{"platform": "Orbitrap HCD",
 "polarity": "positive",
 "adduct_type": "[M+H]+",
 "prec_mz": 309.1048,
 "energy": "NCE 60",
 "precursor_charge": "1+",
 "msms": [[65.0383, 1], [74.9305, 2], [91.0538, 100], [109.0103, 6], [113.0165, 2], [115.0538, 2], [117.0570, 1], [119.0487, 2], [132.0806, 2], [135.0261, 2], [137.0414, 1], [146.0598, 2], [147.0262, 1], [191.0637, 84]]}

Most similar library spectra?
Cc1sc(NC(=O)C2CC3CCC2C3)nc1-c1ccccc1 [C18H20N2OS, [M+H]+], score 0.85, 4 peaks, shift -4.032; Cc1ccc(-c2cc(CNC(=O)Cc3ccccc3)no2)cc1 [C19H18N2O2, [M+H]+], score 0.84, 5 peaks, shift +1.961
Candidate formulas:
C8H14F2N8OS (-1.3 ppm), C18H16N2OS (-2.6 ppm), C7H18F2N4O5S (+3.0 ppm); 28 CHNOPSFCl formulas within 5 ppm
Formula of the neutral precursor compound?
C18H16N2OS
What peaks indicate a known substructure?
91.0538 = benzyl/tropylium
Best-matching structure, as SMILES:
O=C(Cc1ccccc1)Nc1ncc(Cc2ccccc2)s1
